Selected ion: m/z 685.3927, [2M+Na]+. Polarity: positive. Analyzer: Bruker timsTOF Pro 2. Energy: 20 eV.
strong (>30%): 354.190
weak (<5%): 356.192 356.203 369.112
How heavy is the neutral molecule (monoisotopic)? 331.2008
State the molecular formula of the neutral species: C17H25N5O2
Which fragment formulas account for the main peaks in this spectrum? 354.190 C17H25N5NaO2+
